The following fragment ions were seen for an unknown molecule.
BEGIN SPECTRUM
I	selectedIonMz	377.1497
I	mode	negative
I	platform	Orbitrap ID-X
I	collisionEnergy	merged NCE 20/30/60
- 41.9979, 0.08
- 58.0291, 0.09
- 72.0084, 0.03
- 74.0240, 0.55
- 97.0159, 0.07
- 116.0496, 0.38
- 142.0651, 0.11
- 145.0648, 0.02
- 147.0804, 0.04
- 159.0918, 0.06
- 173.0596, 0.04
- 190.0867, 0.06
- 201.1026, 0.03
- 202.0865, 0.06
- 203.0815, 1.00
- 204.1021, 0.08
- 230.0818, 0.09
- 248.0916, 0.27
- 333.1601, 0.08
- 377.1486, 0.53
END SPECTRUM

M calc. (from [M-H]-): 377.1497 + 1.0073 = 378.1570 Da
Only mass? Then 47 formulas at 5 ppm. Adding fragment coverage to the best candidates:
C16H23N6O3P +0.1 ppm, 97%
C17H23ClN6O2 -0.3 ppm, 97%
C12H20F2N8O4 -1.5 ppm, 100%
C22H22N2O4 -2.6 ppm, 100%
C13H24FN6O4P -2.9 ppm, 100%
Equal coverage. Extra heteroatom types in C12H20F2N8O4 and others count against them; C22H22N2O4 stands (-2.6 ppm, RDBE 13).
How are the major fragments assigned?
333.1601 C21H21N2O2-, loss of carbon dioxide (CO2)
248.0916 C13H14NO4-, loss of C9H7N
230.0818 C13H12NO3-, loss of C9H9NO
203.0815 C11H11N2O2-, loss of C11H10O2
142.0651 C10H8N-, loss of C12H13NO4
116.0496 C8H6N-, loss of C14H15NO4
74.0240 C2H4NO2-, loss of C20H17NO2; glycinate
58.0291 C2H4NO-, loss of C20H17NO3
41.9979 CNO-, loss of C21H21NO3; cyanate
Likely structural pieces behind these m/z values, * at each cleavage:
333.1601 *C(Cc1c[nH]c2ccccc12)NC(=O)CCc1ccc2c(c1)CCO2
248.0916 *C(NC(=O)CCc1ccc2c(c1)CCO2)C(=O)O
230.0818 *C(=O)C(*)NC(=O)CCc1ccc2c(c1)CCO2
203.0815 *NC(Cc1c[nH]c2ccccc12)C(=O)O
What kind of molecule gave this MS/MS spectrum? Organic acids and derivatives > Carboxylic acids and derivatives
Pretty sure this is O=C(CCc1ccc2c(c1)CCO2)NC(Cc1c[nH]c2ccccc12)C(=O)O - formula checks out as C22H22N2O4.
